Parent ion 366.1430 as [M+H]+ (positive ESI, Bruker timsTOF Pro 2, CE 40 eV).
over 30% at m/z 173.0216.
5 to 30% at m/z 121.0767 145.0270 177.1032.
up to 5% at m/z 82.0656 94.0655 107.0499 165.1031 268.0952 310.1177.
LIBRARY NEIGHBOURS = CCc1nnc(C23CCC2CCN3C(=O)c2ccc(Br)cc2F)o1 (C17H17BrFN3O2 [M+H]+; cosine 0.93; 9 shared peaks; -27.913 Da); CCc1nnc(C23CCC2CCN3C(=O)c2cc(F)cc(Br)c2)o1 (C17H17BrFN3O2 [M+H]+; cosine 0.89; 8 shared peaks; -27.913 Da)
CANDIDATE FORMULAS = C13H24N3O7P (+1.5 ppm), C18H18F3N3O2 (+1.7 ppm), C8H19F4N9OS (-3.3 ppm), C20H25ClFNS (-6.3 ppm), C21H15N7 (-8.7 ppm); 88 CHNOPSFCl formulas within 10 ppm
FORMULA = C18H18F3N3O2
FRAGMENTS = 268.0952 C14H13F3NO+, 173.0216 C8H4F3O+, 145.0270 C7H4F3+
SMILES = CCc1nnc(C23CCC2CCN3C(=O)c2cccc(C(F)(F)F)c2)o1
